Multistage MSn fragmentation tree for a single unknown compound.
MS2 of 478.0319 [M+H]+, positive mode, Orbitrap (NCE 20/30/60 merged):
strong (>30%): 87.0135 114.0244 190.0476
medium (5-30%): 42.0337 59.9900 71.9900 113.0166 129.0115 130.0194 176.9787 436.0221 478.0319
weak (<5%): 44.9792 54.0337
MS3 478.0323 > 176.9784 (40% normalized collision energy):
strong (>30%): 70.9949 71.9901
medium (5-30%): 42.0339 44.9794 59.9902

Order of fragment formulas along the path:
C15H14F6N3O4S2+ -(C11H9F6NO2)-> C4H5N2O2S2+
formula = C15H13F6N3O4S2
class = Benzene and substituted derivatives / Sulfanilides
smiles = FC(F)(F)C(O)(c1ccc(NS(=O)(=O)c2sc(NC(C)=O)nc2C)cc1)C(F)(F)F
